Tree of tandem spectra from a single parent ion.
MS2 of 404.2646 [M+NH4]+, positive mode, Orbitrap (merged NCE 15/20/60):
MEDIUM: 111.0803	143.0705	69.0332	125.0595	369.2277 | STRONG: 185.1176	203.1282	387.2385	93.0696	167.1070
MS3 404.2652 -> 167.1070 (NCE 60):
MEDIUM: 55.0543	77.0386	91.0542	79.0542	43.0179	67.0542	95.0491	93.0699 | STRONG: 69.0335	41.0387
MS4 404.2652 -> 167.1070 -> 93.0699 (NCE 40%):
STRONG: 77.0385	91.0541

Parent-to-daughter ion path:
C20H38NO7+ -(C10H23NO5)-> C10H15O2+ -(C3H6O2)-> C7H9+
{"formula": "C20H34O7", "smiles": "CC(O)CC1CCC(C(C)C(=O)OC(C)CC2CCC(C(C)C(=O)O)O2)O1"}
